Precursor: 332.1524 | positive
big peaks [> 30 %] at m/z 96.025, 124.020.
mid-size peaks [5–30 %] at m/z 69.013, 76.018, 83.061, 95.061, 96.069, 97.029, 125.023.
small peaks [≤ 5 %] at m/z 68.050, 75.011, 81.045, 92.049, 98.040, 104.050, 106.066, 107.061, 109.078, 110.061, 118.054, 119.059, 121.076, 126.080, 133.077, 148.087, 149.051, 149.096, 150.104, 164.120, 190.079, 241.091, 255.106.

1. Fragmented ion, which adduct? [M+H]+
2. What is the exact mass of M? 331.1445
3. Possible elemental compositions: C8H20ClF2N9O (+1.2 ppm), C16H18FN5O2 (+2.0 ppm), C9H26N5O4PS (+2.5 ppm), C16H21N5OS (-4.7 ppm), C11H18F5N5O (+6.0 ppm); 45 CHNOPSFCl formulas within 10 ppm
4. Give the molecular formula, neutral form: C16H18FN5O2
5. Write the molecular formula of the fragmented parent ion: C16H19FN5O2+
6. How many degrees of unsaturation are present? 10
7. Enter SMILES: CN1C(=O)CCC(NC(=O)c2ccncc2F)C1c1ccnn1C
8. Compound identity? 3-fluoro-N-[(2R,3R)-1-methyl-2-(1-methyl-1H-pyrazol-5-yl)-6-oxopiperidin-3-yl]pyridine-4-carboxamide
9. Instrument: Bruker timsTOF Pro 2
10. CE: 60 eV
11. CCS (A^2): 179.0
